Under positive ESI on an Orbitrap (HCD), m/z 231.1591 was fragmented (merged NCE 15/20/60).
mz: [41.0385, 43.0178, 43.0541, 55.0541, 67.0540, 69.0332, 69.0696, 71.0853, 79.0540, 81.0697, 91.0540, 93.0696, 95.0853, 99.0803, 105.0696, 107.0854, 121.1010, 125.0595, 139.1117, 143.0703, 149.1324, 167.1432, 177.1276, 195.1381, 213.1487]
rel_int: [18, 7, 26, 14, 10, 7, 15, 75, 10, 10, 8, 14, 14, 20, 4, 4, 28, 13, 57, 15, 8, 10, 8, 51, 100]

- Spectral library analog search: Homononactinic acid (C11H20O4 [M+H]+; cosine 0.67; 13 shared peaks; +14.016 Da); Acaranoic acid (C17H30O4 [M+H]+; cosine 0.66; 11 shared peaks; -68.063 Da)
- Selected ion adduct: [M+H]+
- Candidate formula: C12H22O4
- Formula, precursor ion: C12H23O4+
- Main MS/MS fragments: 213.1487 C12H21O3+; 139.1117 C9H15O+; 71.0853 C5H11+
- In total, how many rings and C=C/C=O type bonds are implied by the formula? 2
- Propose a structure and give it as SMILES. CCC(O)C(C)C1CCC(C(C)C(=O)O)O1
